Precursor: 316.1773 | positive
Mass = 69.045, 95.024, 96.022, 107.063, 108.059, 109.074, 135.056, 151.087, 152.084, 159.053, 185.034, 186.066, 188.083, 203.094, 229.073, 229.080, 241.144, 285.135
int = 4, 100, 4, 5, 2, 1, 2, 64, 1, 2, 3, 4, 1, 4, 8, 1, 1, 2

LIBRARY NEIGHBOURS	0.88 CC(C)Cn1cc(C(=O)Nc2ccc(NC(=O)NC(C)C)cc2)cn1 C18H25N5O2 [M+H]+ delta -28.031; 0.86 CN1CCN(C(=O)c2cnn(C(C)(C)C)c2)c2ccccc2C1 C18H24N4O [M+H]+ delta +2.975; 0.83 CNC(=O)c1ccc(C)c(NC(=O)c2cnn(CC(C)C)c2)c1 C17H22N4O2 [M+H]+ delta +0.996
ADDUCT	[M+H]+
FORMULA	C16H21N5O2
NAME	N-{4-[(methylcarbamoyl)amino]phenyl}-1-(2-methylpropyl)-1H-pyrazole-4-carboxamide
SMILES	CNC(=O)Nc1ccc(NC(=O)c2cnn(CC(C)C)c2)cc1
INSTRUMENT	Bruker timsTOF Pro 2
COLLISION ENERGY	40 eV
CCS	176.4
